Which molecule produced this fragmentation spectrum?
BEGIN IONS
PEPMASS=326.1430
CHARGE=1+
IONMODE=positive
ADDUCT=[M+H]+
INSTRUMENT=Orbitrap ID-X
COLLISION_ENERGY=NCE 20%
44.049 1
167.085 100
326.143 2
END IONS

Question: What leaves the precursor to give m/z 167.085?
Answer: C4H9N5S
Question: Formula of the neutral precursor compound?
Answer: C17H19N5S
Question: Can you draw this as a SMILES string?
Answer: Cn1nnnc1SCCNCc1ccc(-c2ccccc2)cc1
